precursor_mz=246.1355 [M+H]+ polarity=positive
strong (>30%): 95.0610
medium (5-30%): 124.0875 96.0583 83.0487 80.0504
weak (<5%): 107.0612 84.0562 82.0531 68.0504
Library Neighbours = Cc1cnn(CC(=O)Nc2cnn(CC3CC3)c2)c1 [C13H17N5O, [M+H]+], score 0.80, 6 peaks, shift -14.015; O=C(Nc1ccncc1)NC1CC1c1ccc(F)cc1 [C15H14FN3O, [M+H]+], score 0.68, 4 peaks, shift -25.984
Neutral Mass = 245.1277
Candidate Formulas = C12H15N5O (+2.3 ppm), C12H23NS2 (+4.2 ppm), C10H20N3O2P (-4.4 ppm), C6H17F2N5O3 (-7.0 ppm), C11H19NO5 (+7.8 ppm); 8 CHNOPSFCl formulas within 10 ppm
Formula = C12H15N5O
Fragments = 124.0875 C6H10N3+; 107.0612 C6H7N2+; 95.0610 C5H7N2+; 84.0562 C3H6N3+; 80.0504 C5H6N+
Smiles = Cn1ccc(CC(=O)Nc2cc(C3CC3)n[nH]2)n1
Instrument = Bruker timsTOF Pro 2
Collision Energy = 60 eV
Ccs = 159.0
